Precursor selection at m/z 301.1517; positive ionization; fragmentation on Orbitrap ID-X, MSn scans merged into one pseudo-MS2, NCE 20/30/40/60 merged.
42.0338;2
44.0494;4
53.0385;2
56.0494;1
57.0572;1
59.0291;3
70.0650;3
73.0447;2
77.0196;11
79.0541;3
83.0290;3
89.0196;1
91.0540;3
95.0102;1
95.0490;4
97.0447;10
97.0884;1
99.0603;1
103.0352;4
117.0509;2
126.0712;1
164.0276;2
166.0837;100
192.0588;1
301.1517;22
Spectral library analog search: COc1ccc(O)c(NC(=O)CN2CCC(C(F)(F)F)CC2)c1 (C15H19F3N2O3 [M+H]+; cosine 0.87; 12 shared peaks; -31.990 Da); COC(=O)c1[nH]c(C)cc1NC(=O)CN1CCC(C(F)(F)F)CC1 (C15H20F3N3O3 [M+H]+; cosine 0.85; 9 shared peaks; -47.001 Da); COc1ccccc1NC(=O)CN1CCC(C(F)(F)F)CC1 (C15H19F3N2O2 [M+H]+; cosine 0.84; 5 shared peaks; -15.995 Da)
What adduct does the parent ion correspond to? [M+H]+
Which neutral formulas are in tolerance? C13H24N4S2 (+0.6 ppm), C15H19F3N2O (-1.7 ppm), C18H18F2N2 (+2.1 ppm); 15 CHNOPSFCl formulas within 5 ppm
Empirical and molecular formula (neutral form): C15H19F3N2O
Q: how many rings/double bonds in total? 6
Identify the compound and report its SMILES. O=C(CN1CCC(C(F)(F)F)CC1)NCc1ccccc1
